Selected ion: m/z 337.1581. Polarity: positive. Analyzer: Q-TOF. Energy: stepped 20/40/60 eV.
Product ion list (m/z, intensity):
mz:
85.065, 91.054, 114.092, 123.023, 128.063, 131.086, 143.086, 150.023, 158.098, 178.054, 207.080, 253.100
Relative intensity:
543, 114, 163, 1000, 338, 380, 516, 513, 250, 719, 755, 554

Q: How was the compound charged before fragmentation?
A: [M+H]+
Q: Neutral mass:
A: 336.1508
Q: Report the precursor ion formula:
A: C17H25N2O3S+
Q: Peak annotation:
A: 253.100 C12H17N2O2S+, 178.054 C6H12NO3S+, 150.023 C4H8NO3S+, 143.086 C11H11+, 85.065 C5H9O+
Q: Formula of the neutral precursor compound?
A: C17H24N2O3S
Q: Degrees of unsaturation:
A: 7
Q: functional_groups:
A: sulfonamide, benzene ring
Q: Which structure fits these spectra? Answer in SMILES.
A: CN(C1CCOCC1)S(=O)(=O)N1CC=C(c2ccccc2)CC1
